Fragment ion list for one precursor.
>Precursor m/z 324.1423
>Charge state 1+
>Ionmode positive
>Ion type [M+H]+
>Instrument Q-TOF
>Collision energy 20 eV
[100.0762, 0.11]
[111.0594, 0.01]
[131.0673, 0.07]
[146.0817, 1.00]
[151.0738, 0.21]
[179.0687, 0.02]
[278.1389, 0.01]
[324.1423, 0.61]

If [M+H]+ is correct, the neutral compound is 324.1423 - 1.0073 = 323.1350 Da.
39 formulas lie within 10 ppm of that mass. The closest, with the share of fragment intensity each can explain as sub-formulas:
C14H20F3NO4 +1.8 ppm, 100%
C12H17N7O4 +2.5 ppm, 99%
C10H22N5O5P -2.6 ppm, 95%
C11H20F2N5O2P +8.5 ppm, 99%
m/z 111.0594 fits C7H8F+ from C14H20F3NO4 but has no sub-formula in C12H17N7O4.
In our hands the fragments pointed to C14H20F3NO4: +1.8 ppm, RDBE 4.
Key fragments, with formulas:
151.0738 C7H10F3+, loss of C7H11NO4
146.0817 C6H12NO3+, loss of C8H9F3O
131.0673 C7H9F2+, loss of C7H12FNO4
100.0762 C5H10NO+, loss of C9H11F3O3
Annotation: O(C)C1(C(=O)O)CCN(C(=O)C2CCCC(C(F)(F)F)C2)C1, C14H20F3NO4
